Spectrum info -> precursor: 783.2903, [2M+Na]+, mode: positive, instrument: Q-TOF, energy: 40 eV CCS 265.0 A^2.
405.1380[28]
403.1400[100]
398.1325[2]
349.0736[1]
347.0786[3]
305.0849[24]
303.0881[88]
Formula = C19H25ClN2O4
